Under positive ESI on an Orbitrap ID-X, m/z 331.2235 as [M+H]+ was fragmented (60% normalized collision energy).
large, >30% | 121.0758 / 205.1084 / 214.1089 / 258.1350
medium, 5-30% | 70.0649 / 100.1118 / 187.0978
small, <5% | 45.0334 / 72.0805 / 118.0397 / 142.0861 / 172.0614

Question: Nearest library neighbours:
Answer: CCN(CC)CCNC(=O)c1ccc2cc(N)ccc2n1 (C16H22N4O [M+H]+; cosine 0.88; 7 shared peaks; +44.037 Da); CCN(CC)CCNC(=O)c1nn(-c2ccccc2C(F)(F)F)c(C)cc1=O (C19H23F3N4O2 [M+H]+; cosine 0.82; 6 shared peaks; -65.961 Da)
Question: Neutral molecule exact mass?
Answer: 330.2168
Question: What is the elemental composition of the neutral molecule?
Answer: C17H26N6O
Question: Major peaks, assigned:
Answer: 258.1350 C13H16N5O+; 214.1089 C11H12N5+; 187.0978 C10H11N4+
Question: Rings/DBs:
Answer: 8
Question: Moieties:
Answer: amide; tertiary amine; pyrrolidine; pyrazole; pyrimidine
Question: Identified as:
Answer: N-[2-(DIETHYLAMINO)ETHYL]-7-(PYRROLIDIN-1-YL)PYRAZOLO[1,5-A]PYRIMIDINE-5-CARBOXAMIDE
Question: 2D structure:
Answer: CCN(CC)CCNC(=O)c1cc(N2CCCC2)n2nccc2n1
